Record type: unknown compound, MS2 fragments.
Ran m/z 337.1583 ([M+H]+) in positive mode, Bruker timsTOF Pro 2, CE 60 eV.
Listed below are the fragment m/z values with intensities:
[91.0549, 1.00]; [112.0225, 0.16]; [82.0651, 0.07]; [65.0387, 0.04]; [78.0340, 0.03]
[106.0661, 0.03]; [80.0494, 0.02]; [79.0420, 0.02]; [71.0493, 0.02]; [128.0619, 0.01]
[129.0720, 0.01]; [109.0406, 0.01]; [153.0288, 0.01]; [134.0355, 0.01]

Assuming [M+H]+, what neutral mass results? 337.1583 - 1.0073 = 336.1510 Da.
Neutral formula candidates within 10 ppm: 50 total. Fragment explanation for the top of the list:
C17H24N2O3S +0.8 ppm, 100%
C12H19F3N6O2 -3.4 ppm, 100%
C10H21FN8O2S +5.4 ppm, 100%
Same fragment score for C17H24N2O3S and C12H19F3N6O2; reported formula C17H24N2O3S (error +0.8 ppm, RDBE 7).
Which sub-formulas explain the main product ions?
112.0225 C5H6NS+, loss of C12H19NO3
91.0549 C7H7+, loss of C10H18N2O3S; benzyl/tropylium
82.0651 C5H8N+, loss of C12H17NO3S
78.0340 C5H4N+, loss of C12H21NO3S
65.0387 C5H5+, loss of C12H20N2O3S
So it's CN(C(=O)C1CCN(S(=O)(=O)Cc2ccccc2)CC1)C1CC1, which fits C17H24N2O3S.
